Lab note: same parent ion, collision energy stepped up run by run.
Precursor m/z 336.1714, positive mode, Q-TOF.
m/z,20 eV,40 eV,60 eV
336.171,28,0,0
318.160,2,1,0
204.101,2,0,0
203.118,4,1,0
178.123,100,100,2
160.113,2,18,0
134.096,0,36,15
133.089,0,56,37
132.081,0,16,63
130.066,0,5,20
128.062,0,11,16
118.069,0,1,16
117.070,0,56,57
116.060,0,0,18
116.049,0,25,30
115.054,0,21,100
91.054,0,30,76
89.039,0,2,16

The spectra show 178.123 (C11H16NO+) as the strongest signal at low energy, with 115.054 (C9H7+) taking its place at high energy.
How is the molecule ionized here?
[M+H]+
Note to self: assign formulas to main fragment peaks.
178.123 C11H16NO+; 160.113 C11H14N+; 134.096 C9H12N+; 133.089 C9H11N+; 132.081 C9H10N+; 130.066 C9H8N+; 128.062 C10H8+; 117.070 C9H9+
Elemental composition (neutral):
C20H21N3O2
Suggested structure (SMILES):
CC1(c2ccccc2)CN(C(=O)NCc2cccc(C#N)c2)CCO1
